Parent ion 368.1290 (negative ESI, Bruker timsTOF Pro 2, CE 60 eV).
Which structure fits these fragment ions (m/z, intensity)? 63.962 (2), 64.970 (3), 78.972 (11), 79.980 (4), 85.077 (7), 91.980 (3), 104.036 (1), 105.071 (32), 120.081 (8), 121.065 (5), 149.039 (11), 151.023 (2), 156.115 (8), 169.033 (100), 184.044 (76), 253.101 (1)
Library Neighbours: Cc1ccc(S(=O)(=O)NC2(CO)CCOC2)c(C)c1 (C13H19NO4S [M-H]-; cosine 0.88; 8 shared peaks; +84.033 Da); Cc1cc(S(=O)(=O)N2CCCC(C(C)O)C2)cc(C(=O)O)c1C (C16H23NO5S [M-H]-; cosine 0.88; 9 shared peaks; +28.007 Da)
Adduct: [M-H]-
Formula: C16H23N3O5S
Name: 3-{[4-(ethylcarbamoyl)piperazin-1-yl]sulfonyl}-4,5-dimethylbenzoic acid
Smiles: CCNC(=O)N1CCN(S(=O)(=O)c2cc(C(=O)O)cc(C)c2C)CC1
